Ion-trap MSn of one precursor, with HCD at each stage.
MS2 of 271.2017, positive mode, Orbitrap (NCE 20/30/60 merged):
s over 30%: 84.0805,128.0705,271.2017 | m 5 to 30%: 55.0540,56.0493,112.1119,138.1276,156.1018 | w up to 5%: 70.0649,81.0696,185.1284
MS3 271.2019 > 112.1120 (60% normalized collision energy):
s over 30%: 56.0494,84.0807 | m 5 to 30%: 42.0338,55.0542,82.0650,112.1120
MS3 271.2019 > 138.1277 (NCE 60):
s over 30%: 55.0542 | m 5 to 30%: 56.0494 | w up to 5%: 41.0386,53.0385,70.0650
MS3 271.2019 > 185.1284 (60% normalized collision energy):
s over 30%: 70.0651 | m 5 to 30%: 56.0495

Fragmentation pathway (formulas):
C14H27N2O3+ -(C7H13NO3)-> C7H14N+
C14H27N2O3+ -(C5H11NO3)-> C9H16N+
C14H27N2O3+ -(C5H10O)-> C9H17N2O2+
{"adduct": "[M+H]+", "formula": "C14H26N2O3", "smiles": "CCOC(=O)N1CCC(NCC2CCCC2O)CC1"}
